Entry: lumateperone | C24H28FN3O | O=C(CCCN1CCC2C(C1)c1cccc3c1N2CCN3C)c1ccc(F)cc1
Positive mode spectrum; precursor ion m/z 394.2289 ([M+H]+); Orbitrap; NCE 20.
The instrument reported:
over 30%	165.0713 [C10H10FO+] 394.2295 [C24H29FN3O+]
5 to 30%	230.1656 [C14H20N3+]
up to 5%	123.0244 [C7H4FO+] 201.1396 208.1138 [C12H15FNO+]
